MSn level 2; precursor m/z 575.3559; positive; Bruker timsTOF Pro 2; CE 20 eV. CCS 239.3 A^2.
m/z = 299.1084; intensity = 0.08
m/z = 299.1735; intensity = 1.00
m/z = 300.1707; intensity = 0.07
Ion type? [2M+Na]+
Molecular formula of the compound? C16H24N2O2
Which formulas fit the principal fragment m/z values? 299.1735 C16H24N2NaO2+
